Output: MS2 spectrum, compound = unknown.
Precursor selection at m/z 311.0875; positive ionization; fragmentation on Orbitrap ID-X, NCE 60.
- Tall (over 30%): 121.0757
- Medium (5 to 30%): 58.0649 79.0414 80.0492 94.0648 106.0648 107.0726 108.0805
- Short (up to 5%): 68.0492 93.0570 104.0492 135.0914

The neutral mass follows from [M+H]+ as 311.0875 - 1.0073 = 310.0802 Da.
A 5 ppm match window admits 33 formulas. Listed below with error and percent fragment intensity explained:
C9H10F4N6O2 +0.3 ppm, 100%
C13H14N2O7 +0.4 ppm, 100%
C14H18N2O2S2 -2.4 ppm, 100%
C14H10N6O3 -3.9 ppm, 100%
The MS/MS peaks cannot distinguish C14H18N2O2S2 from C13H14N2O7. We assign C14H18N2O2S2 (-2.4 ppm error, RDBE 7).
Assigned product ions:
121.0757 C7H9N2+, loss of C7H10O2S2
108.0805 C7H10N+, loss of C7H9NO2S2
107.0726 C7H9N+, loss of C7H10NO2S2
106.0648 C7H8N+, loss of C7H11NO2S2
104.0492 C7H6N+, loss of C7H13NO2S2
94.0648 C6H8N+, loss of C8H11NO2S2
80.0492 C5H6N+, loss of C9H13NO2S2
79.0414 C5H5N+, loss of C9H14NO2S2
58.0649 C3H8N+, loss of C11H11NO2S2
Explained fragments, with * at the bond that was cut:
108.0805 *C(C)c1cccnc1
107.0726 *C(C)c1cccnc1
106.0648 *C(C)c1cccnc1
104.0492 *C(C)c1cccnc1
Annotation: Cc1cc(S(=O)(=O)N(C)C(C)c2cccnc2)sc1C, C14H18N2O2S2
